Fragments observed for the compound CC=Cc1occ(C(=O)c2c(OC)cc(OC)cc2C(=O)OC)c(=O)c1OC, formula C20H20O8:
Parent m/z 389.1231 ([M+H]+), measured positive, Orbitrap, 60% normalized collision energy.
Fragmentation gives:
69.0333:100
77.0384:29
105.0333:18
109.0646:31
137.0597:27
165.0548:25
233.0451:19
299.0559:25
